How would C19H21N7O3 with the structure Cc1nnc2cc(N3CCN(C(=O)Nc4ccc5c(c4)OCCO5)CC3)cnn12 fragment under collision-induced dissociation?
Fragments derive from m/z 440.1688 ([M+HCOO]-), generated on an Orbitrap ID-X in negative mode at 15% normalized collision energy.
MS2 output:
                  M/Z    Relative intensity                   Ion
=================================================================
             174.0776                  0.06
             190.1087                  0.03
             217.1197                  0.38
             243.0989                  0.06
             394.1625                  1.00           C19H20N7O3-
